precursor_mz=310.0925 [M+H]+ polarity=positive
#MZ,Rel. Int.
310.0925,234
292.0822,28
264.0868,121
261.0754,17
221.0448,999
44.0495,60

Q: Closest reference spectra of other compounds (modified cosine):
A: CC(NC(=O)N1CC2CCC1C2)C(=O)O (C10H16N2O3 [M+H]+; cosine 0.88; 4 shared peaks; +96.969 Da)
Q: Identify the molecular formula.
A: C14H15NO7
Q: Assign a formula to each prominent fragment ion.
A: 264.0868 C13H14NO5+, 221.0448 C11H9O5+, 44.0495 C2H6N+
Q: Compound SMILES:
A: COc1c(O)c(C)cc2oc(NC(C)C(=O)O)c(O)c(=O)c12
Q: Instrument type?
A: Orbitrap ID-X
Q: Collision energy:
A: 15% (normalized)
